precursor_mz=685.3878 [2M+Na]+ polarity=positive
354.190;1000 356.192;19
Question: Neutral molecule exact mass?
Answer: 331.2008
Question: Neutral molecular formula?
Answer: C17H25N5O2
Question: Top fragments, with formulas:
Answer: 354.190 C17H25N5NaO2+
Question: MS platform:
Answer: Bruker timsTOF Pro 2
Question: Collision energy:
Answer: 20/40/60 eV combined
Question: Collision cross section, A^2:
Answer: 253.5
